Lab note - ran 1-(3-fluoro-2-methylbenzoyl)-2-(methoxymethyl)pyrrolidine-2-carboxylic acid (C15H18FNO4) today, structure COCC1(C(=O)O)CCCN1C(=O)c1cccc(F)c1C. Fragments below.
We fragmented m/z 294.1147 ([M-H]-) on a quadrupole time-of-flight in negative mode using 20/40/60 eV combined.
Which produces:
S above 30% of base peak: 190.1039 [C12H13FN-] 202.0682 [C12H9FNO-] 218.0988 [C13H13FNO-]
M 5-30%: 89.0395 [C7H5-] 109.0458 [C7H6F-] 162.0353 190.0674 [C11H9FNO-] 198.0916 [C13H12NO-] 200.0513 [C12H7FNO-] 200.0877 [C13H11FN-] 294.1152 [C15H17FNO4-]
W below 5%: 95.0292 [C6H4F-] 149.0412 [C9H6FO-] 168.0822 176.0518 [C10H7FNO-] 189.0714 198.0729 [C13H9FN-]
